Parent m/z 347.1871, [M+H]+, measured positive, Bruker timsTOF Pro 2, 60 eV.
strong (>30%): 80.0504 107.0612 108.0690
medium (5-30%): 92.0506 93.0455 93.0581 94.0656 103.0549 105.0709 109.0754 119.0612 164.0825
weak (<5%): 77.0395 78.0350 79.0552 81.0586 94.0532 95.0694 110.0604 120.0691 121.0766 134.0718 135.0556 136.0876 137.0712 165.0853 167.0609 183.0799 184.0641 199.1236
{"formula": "C21H22N4O", "smiles": "CNc1cc(C(=O)N(CCc2ccccc2)Cc2cccnc2)ccn1"}
